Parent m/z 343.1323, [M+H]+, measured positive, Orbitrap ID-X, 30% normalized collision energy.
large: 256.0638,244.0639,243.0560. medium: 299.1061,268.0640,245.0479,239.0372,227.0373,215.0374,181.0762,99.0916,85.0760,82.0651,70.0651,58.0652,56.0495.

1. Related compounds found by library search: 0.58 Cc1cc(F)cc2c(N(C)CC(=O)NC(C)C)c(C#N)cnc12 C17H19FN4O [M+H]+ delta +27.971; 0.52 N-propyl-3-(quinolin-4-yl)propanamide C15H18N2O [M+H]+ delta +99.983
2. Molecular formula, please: C18H19ClN4O
3. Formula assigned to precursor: C18H20ClN4O+
4. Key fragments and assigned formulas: 256.0638 C14H11ClN3+; 244.0639 C13H11ClN3+; 85.0760 C4H9N2+
5. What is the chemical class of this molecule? Dibenzodiazepines
6. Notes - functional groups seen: aniline nitrogen; benzene ring; piperazine; aryl chloride
7. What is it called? Clozapine N-oxide
8. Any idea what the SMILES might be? C[N+]1([O-])CCN(C2=Nc3cc(Cl)ccc3Nc3ccccc32)CC1
